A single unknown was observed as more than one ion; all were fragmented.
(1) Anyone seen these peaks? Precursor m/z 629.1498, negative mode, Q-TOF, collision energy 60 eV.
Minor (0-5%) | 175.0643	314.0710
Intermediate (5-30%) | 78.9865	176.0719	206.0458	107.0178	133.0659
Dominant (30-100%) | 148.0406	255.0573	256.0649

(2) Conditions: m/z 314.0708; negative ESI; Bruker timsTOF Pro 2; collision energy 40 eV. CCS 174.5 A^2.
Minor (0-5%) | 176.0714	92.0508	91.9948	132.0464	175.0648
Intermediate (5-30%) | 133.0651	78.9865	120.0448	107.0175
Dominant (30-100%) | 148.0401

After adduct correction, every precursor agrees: 315.0785 from 629.1498 as [2M-H]-, 315.0781 from 314.0708 as [M-H]-.
Q: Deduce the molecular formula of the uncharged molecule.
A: C13H17NO6S
Q: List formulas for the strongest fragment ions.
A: from the [M-H]- precursor, 148.0401 C8H6NO2-, 133.0651 C9H9O-, 120.0448 C7H6NO-, 107.0175 C3H7O2S-, 78.9865 CH3O2S-
Q: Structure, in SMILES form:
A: Cc1cc(OCC(=O)O)ccc1NC(=O)C(C)S(C)(=O)=O
